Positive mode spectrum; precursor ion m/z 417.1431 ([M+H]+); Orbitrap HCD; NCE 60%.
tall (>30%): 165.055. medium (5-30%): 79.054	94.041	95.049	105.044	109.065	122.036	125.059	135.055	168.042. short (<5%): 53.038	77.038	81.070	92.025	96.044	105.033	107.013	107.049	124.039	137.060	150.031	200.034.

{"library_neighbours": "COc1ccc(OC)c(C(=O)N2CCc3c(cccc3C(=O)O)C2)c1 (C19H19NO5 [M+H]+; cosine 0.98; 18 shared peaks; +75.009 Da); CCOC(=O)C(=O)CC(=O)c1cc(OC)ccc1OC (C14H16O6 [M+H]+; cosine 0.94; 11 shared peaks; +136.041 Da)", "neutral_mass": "416.1372", "candidate_formulas": "C24H23ClF2O2 (+0.9 ppm), C15H19F3N8OS (+0.9 ppm), C14H18F2N8O5 (-2.4 ppm), C24H20N2O5 (-3.4 ppm); 99 CHNOPSFCl formulas within 5 ppm", "formula": "C24H20N2O5", "diagnostic_ions": "77.038 = phenyl", "class": "Organic oxygen compounds > Organooxygen compounds", "groups": "amide, ketone, methoxy, benzene ring, pyridine, furan", "smiles": "COc1ccc(OC)c(C(=O)c2oc3cc(NC(=O)c4ccccn4)ccc3c2C)c1"}
